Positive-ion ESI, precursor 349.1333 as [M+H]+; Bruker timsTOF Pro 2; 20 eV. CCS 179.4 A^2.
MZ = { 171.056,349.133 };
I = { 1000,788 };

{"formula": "C16H20N4O3S", "fragments": "171.056 C10H7N2O+", "smiles": "c1cc(C(=O)N2CCN(S(=O)(=O)CC)CC2)nn1-c1ccccc1"}
